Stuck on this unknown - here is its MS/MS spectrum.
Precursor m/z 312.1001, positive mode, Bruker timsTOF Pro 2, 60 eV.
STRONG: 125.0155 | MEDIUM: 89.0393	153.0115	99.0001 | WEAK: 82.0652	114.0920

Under [M+H]+, neutral M equals 312.1001 - 1.0073 = 311.0928 Da.
formula_candidates=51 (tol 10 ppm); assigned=C15H18ClNO4; error=+1.2 ppm; rdbe=7
Observed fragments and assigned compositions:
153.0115 C8H6ClO+, loss of C7H13NO3
125.0155 C7H6Cl+, loss of C8H13NO4; chlorobenzyl
89.0393 C7H5+, loss of C8H14ClNO4
Observed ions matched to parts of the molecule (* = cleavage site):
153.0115 *C(=O)c1cc(Cl)ccc1C
125.0155 *c1cc(Cl)ccc1C
89.0393 *c1ccc(C)c(*)c1
What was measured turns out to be COCC1(C(=O)O)CCCN1C(=O)c1cc(Cl)ccc1C, i.e. C15H18ClNO4.
